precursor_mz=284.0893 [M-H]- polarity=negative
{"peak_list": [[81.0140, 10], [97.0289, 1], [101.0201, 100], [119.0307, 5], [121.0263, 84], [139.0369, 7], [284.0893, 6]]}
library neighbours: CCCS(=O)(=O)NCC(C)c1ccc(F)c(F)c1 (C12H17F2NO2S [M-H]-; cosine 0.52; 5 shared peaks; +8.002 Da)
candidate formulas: C12H19N3OS2 (-1.3 ppm), C14H14F3NO2 (-3.8 ppm), C20H12FN (+4.2 ppm), C13H20NO2PS (+4.7 ppm), C12H13F6N (+4.8 ppm); 17 CHNOPSFCl formulas within 5 ppm
formula: C14H14F3NO2
fragments: 121.0263 C5H4F3-; 101.0201 C5H3F2-
smiles: O=C(O)C12CN(Cc3ccccc3)CC1(C(F)(F)F)C2
instrument: Orbitrap ID-X
collision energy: NCE 30
